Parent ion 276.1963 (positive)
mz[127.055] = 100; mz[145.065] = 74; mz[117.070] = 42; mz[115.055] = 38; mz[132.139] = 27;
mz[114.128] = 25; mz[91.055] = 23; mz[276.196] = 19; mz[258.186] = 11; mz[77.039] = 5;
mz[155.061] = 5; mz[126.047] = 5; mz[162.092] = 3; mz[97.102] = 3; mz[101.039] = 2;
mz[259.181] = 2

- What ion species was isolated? [M+H]+
- Formulas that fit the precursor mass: C17H25NO2 (+1.8 ppm), C14H26FNO3 (-2.4 ppm), C10H22FN7O (+7.4 ppm); 5 CHNOPSFCl formulas within 10 ppm
- Which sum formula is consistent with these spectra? C17H25NO2
- Structure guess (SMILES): CCC(CC)(CO)CNC(=O)C1CC1c1ccccc1
- Instrument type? Bruker timsTOF Pro 2
- Collision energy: stepped 20/40/60 eV
- CCS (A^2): 172.8
